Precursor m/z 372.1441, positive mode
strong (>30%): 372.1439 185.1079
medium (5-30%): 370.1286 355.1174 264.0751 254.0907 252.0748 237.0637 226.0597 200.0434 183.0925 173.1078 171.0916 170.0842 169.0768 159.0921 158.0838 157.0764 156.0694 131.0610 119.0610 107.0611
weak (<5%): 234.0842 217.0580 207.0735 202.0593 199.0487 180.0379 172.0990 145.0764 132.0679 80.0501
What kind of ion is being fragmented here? [M+H]+
Monoisotopic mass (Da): 371.1358
What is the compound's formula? C19H16F3N5
Give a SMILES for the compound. N#Cc1ccc(C(F)(F)F)nc1N1CCC(c2nc3ccccc3[nH]2)CC1
Compound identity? 2-[4-(1H-1,3-benzodiazol-2-yl)piperidin-1-yl]-6-(trifluoromethyl)pyridine-3-carbonitrile
Which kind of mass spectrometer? Bruker timsTOF Pro 2
CE: 40 eV
Collision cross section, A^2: 183.9
